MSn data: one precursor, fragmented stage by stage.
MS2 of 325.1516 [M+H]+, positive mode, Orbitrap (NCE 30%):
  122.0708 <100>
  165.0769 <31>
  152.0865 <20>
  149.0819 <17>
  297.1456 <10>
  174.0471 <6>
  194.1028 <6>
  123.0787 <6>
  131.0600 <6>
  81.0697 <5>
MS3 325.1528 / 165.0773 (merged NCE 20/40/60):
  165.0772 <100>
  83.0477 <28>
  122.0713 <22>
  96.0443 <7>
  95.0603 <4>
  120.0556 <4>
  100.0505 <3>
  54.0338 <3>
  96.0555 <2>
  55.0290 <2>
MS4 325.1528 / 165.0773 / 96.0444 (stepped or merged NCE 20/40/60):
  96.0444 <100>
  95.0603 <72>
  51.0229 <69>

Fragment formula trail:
C15H17N8O+, minus C8H8N4 gives C7H9N4O+, minus C2H3N3 gives C5H6NO+
Formula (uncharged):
C15H16N8O
Structure, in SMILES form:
O=C(Cn1nnc(-c2ccccc2)n1)NC1CCc2ncnn2C1
